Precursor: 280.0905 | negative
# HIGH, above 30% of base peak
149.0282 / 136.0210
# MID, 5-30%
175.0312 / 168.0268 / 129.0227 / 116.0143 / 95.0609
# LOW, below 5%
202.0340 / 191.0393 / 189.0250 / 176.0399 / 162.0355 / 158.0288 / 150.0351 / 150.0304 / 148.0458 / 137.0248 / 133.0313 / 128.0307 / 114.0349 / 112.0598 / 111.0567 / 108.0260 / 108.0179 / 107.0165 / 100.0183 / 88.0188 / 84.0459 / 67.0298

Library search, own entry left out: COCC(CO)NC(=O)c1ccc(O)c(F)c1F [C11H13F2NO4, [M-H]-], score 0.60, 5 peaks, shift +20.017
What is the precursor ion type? [M-H]-
Which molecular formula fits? C13H13F2N3O2
Structure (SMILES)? CCn1cc(OCC(=O)Nc2ccc(F)cc2F)cn1
Which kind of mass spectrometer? Bruker timsTOF Pro 2
Energy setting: 40 eV
Collision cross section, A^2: 162.4
